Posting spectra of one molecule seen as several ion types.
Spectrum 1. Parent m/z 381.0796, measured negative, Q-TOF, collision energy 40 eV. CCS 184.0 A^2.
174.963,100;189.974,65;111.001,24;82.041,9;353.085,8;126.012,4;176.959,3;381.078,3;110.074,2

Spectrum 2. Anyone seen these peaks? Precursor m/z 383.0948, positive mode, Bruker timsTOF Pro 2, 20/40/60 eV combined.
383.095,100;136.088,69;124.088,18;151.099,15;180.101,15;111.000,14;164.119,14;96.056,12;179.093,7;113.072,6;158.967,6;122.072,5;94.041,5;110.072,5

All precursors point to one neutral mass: 382.0869 from 381.0796 as [M-H]-, 382.0875 from 383.0948 as [M+H]+.
{"formula": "C16H19ClN4O3S", "fragments": "from the [M-H]- precursor, 353.085 C15H18ClN4O2S-; 189.974 C6H5ClNO2S-; 174.963 C6H4ClO2S-; 111.001 C6H4Cl-; 82.041 C3H4N3-", "name": "3-chloro-N-[1-(1-ethyl-1H-pyrazol-5-yl)-2-oxopiperidin-3-yl]benzene-1-sulfonamide", "smiles": "CCn1nccc1N1CCCC(NS(=O)(=O)c2cccc(Cl)c2)C1=O"}
